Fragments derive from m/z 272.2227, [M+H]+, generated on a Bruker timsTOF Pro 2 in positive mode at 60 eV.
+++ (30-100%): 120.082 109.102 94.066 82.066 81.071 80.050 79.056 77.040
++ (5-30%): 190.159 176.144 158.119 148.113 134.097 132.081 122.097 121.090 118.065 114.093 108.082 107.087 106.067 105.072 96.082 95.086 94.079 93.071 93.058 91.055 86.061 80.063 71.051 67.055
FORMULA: C15H29NO3
GROUPS: alcohol, methoxy, tertiary amine, pyrrolidine
SMILES: OC1(CN2CC(OC)CC2COC)CCC(C)CC1
NAME: 1-{[(2S,4S)-4-methoxy-2-(methoxymethyl)pyrrolidin-1-yl]methyl}-4-methylcyclohexan-1-ol
